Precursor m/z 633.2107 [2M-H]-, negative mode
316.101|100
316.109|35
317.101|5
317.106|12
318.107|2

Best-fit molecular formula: C17H19NO3S
Main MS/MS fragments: 316.101 C17H18NO3S-
Instrument: Bruker timsTOF Pro 2
CE: 40 eV
Collision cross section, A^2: 243.1
